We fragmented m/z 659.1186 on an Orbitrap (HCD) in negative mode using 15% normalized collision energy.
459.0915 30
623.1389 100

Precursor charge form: [M+Cl]-. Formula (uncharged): C31H28O14. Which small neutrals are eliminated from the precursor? ClH (hydrogen chloride) to 623.1389. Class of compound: Phenylpropanoids and polyketides > Tannins. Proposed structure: O=C(C=Cc1ccc(O)cc1)OCC1OC(OC(=O)c2cc(O)c(O)c(O)c2)C(OC(=O)C=Cc2ccc(O)cc2)C(O)C1O.
